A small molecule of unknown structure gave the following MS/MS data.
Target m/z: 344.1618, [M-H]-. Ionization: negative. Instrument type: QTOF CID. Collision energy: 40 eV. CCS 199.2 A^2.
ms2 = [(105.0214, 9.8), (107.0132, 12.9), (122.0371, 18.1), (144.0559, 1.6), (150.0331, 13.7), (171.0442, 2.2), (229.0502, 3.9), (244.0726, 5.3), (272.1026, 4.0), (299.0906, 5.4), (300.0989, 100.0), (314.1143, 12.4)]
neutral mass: 345.1689
formula: C18H23N3O4
rdbe: 9
groups: amide; methoxy; benzene ring; pyrazole
smiles: CCOc1ccc(C(=O)Nc2cnn(CC3CCCO3)c2)cc1OC
name: 4-ethoxy-3-methoxy-N-{1-[(oxolan-2-yl)methyl]-1H-pyrazol-4-yl}benzamide
